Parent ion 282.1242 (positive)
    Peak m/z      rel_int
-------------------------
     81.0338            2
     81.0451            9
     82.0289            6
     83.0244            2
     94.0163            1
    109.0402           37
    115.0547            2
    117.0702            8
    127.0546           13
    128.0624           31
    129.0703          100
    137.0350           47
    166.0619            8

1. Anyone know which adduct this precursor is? [M+H]+
2. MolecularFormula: C16H15N3O2
3. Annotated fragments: 137.0350 C6H5N2O2+; 129.0703 C10H9+; 128.0624 C10H8+; 127.0546 C10H7+; 109.0402 C5H5N2O+
4. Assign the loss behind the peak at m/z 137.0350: C10H11N
5. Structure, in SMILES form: COc1ccc(C(=O)NC2C3Cc4ccccc4C32)nn1
6. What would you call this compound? N-{1H,1aH,6H,6aH-cyclopropa[a]inden-1-yl}-6-methoxypyridazine-3-carboxamide
7. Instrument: Bruker timsTOF Pro 2
8. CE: 40 eV
9. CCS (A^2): 160.5
